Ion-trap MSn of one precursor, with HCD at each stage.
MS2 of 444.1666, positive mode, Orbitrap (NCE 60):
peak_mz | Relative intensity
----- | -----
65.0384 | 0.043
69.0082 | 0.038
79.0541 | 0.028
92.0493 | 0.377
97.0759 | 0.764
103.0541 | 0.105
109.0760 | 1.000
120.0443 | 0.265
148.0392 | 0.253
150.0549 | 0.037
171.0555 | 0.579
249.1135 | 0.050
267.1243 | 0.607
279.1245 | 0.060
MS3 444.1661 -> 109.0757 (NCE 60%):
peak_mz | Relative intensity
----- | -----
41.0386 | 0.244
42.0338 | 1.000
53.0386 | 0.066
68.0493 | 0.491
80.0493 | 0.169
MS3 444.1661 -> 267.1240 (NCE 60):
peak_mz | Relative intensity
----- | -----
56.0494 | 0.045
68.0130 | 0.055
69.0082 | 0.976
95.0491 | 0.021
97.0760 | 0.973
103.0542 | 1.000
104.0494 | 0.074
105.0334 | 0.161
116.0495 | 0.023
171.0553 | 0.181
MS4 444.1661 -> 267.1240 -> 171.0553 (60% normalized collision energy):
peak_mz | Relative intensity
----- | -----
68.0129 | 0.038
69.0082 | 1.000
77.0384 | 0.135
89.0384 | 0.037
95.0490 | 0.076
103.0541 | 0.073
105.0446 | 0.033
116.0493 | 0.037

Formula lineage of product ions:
C24H22N5O4+ -(C9H7NO3)-> C15H15N4O+ -(C5H8N2)-> C10H7N2O+
Fragmented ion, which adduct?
[M+H]+
Which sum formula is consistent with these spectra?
C24H21N5O4
Compound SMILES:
Cc1cc(C)n(-c2nc(-c3ccccc3)cc(=O)n2CC(=O)Nc2ccc3c(c2)OCO3)n1
